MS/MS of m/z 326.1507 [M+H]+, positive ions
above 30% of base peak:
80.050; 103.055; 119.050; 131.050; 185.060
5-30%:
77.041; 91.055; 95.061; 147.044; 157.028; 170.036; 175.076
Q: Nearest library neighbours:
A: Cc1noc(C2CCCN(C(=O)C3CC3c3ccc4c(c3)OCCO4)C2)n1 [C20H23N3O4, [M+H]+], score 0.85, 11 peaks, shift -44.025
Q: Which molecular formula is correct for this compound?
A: C18H19N3O3
Q: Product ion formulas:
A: 131.050 C9H7O+; 119.050 C8H7O+; 103.055 C8H7+
Q: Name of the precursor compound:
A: 5-[2-(2,3-dihydro-1,4-benzodioxin-6-yl)cyclopropanecarbonyl]-1H,4H,5H,6H,7H-pyrazolo[4,3-c]pyridine
Q: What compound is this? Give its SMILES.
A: O=C(C1CC1c1ccc2c(c1)OCCO2)N1CCc2[nH]ncc2C1
Q: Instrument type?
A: Bruker timsTOF Pro 2
Q: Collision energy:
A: 60 eV
Q: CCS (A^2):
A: 180.0
